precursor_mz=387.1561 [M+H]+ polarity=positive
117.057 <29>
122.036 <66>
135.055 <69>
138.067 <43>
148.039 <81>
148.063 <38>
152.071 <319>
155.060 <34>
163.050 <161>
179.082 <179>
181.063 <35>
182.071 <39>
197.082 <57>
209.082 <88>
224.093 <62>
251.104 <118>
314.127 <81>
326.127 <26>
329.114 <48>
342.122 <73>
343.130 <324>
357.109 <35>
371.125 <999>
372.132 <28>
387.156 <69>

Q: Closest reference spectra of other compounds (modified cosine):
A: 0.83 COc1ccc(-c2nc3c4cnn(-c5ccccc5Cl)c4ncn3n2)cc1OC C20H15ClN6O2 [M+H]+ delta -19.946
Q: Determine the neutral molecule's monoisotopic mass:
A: 386.1491
Q: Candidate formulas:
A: C21H18N6O2 (-0.8 ppm), C11H27N6O5PS (-3.4 ppm), C15H29Cl2FN4S (+3.7 ppm); 60 CHNOPSFCl formulas within 5 ppm
Q: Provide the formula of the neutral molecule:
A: C21H18N6O2
Q: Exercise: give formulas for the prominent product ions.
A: 371.125 C20H15N6O2+, 343.130 C19H15N6O+, 329.114 C18H13N6O+, 251.104 C13H11N6+, 122.036 C7H6O2+
Q: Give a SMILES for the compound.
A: O(C)c1ccc(-c2nc3c4cnn(-c5ccccc5C)c4ncn3n2)cc1OC
Q: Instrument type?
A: Orbitrap ID-X
Q: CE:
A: NCE 60
